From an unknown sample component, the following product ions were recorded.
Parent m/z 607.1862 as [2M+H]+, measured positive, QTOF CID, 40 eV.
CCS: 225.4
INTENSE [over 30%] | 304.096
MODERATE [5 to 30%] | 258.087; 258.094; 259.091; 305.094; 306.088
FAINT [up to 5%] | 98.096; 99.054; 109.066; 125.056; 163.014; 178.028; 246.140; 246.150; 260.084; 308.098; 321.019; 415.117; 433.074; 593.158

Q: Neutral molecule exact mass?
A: 303.0889
Q: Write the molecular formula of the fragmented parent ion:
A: C22H35N6O10S2+
Q: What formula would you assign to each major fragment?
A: 304.096 C11H18N3O5S+, 178.028 C4H8N3O3S+, 99.054 C4H7N2O+, 98.096 C6H12N+
Q: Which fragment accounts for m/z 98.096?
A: C6H12N+
Q: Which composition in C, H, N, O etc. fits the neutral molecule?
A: C11H17N3O5S
Q: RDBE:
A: 5
Q: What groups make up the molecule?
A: carboxylic acid; sulfonamide; pyrrolidine
Q: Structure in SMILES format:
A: Cc1onc(N)c1S(=O)(=O)N1C(C(=O)O)CCC1(C)C
